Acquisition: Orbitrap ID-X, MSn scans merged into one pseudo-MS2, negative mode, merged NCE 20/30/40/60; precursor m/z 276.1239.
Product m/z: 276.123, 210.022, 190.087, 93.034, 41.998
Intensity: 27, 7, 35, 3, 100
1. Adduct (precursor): [M-H]-
2. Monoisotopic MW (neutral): 277.1314
3. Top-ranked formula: C15H19NO4
4. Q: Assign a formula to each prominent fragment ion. 190.087 C11H12NO2-; 41.998 CNO-
5. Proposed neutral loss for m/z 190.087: C4H6O2
6. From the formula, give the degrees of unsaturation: 7
7. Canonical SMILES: CC(CNC(=O)c1cccc(C2CCOC2)c1)C(=O)O
